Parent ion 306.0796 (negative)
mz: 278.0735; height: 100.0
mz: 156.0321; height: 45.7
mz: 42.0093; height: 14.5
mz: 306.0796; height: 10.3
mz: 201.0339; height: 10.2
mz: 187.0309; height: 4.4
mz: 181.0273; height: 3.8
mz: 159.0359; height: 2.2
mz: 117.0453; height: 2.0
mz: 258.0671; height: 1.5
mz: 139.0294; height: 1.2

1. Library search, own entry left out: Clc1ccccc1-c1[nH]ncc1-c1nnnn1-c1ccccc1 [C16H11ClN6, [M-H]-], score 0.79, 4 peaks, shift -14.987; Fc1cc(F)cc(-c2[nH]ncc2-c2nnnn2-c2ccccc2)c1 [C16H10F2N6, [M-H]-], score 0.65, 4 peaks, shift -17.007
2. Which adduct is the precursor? [M-H]-
3. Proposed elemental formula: C16H10FN5O
4. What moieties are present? benzene ring, aryl fluoride
5. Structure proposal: Fc1ccccc1-c1oncc1-c1nnnn1-c1ccccc1
6. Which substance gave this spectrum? 5-[5-(2-fluorophenyl)-4-isoxazolyl]-1-phenyl-1H-tetraazole
7. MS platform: Orbitrap ID-X
8. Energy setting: stepped or merged NCE 20/30/60
